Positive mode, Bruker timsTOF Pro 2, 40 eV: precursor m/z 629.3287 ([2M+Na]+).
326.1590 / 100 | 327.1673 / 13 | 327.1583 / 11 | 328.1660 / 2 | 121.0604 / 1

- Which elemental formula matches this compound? C15H21N5O2
